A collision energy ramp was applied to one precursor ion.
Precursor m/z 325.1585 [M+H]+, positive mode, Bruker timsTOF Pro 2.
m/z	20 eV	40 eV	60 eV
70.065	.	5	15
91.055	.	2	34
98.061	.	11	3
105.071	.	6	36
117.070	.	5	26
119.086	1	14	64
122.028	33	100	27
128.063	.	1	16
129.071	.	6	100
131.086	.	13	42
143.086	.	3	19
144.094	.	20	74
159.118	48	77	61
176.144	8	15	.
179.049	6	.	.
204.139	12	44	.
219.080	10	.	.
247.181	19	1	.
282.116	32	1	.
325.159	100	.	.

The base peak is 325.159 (C16H25N2O3S+) when the collision energy is low and 129.071 (C10H9+) when it is high.
fragments: 282.116 C14H20NO3S+; 247.181 C15H23N2O+; 204.139 C13H18NO+; 176.144 C12H18N+; 159.118 C12H15+; 144.094 C11H12+; 143.086 C11H11+; 131.086 C10H11+
formula: C16H24N2O3S
smiles: Cc1ccc(C2CCN(C(=O)CN(C)S(C)(=O)=O)C2)c(C)c1
